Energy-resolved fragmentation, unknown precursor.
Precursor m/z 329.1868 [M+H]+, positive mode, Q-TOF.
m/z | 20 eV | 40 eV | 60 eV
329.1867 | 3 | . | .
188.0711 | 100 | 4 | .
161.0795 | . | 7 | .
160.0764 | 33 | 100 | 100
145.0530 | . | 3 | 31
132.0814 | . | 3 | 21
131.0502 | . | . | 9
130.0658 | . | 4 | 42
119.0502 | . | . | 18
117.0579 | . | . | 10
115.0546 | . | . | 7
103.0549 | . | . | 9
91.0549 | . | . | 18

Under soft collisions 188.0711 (C11H10NO2+) leads; under hard collisions 160.0764 (C10H10NO+) leads.
Question: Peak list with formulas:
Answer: 188.0711 C11H10NO2+, 160.0764 C10H10NO+, 145.0530 C9H7NO+, 132.0814 C9H10N+, 130.0658 C9H8N+, 119.0502 C8H7O+, 91.0549 C7H7+
Question: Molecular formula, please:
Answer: C19H24N2O3
Question: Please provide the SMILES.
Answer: O=C(CN1CCc2ccccc2C1=O)N1CCC2(CCCOC2)C1
Question: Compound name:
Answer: 2-(2-{7-oxa-2-azaspiro[4.5]decan-2-yl}-2-oxoethyl)-1,2,3,4-tetrahydroisoquinolin-1-one
